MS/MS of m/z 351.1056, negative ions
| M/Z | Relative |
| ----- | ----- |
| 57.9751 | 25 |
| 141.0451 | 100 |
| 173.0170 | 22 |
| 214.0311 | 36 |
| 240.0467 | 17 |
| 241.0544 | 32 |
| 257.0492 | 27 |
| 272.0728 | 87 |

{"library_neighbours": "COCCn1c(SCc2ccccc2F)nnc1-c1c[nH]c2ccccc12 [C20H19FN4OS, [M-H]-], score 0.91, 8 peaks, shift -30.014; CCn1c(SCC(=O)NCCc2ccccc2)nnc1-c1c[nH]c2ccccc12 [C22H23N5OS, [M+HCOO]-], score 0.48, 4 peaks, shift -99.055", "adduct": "[M+Cl]-", "formula": "C16H20N4OS", "smiles": "COCCn1c(SC(C)C)nnc1-c1c[nH]c2ccccc12", "instrument": "Orbitrap ID-X", "collision_energy": "60% (normalized)"}
